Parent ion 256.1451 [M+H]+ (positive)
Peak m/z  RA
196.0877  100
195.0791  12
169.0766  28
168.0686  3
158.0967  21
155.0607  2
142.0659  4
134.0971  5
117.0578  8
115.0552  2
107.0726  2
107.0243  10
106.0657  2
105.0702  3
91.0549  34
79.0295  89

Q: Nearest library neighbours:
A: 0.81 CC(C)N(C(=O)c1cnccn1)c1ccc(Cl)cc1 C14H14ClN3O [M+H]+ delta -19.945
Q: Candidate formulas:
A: C15H17N3O (+2.6 ppm), C9H19F2N3O3 (-6.4 ppm), C8H14FN9 (+8.6 ppm); 11 CHNOPSFCl formulas within 10 ppm
Q: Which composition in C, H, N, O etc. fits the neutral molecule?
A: C15H17N3O
Q: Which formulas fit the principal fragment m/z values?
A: 196.0877 C12H10N3+; 158.0967 C11H12N+; 107.0243 C5H3N2O+; 91.0549 C7H7+; 79.0295 C4H3N2+
Q: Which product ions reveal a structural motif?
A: 91.0549 = benzyl/tropylium
Q: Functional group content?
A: amide; benzene ring
Q: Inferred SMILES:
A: c1(C(=O)Nc2c(C)cccc2C(C)C)cnccn1
Q: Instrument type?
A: Bruker timsTOF Pro 2
Q: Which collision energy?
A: 40 eV
Q: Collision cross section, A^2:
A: 157.7
